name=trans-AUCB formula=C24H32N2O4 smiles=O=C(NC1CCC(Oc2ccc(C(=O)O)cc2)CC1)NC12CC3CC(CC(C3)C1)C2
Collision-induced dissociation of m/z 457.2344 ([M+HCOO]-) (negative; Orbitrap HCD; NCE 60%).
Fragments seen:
44.998,"2" (CHO2-)|92.026,"2" (C6H4O-)|93.034,"100" (C6H5O-)|136.016,"3" (C7H4O3-)|137.024,"17" (C7H5O3-)|234.113,"3" (C13H16NO3-)|411.228,"2" (C24H31N2O4-)
